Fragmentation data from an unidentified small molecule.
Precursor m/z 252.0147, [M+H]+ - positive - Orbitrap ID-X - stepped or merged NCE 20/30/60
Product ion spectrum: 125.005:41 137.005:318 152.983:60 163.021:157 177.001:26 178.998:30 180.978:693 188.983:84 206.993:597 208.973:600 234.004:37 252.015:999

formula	C11H9NO2S2
name	kb NB 142-70
smiles	O=C1NCCSc2c1sc1ccc(O)cc21
